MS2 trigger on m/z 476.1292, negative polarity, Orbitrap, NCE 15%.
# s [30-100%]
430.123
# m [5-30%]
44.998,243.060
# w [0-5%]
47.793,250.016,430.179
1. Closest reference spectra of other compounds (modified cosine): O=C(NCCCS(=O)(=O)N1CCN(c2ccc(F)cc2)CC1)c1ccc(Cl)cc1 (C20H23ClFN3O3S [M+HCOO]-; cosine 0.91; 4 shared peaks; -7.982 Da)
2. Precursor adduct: [M+HCOO]-
3. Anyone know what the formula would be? C21H22FN3O4S
4. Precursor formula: C22H23FN3O6S-
5. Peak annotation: 430.123 C21H21FN3O4S-
6. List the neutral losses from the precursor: CH2O2 (formic acid from the adduct) to 430.123
7. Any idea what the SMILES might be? O=C(NCCS(=O)(=O)N1CCN(c2ccccc2F)CC1)c1cc2ccccc2o1
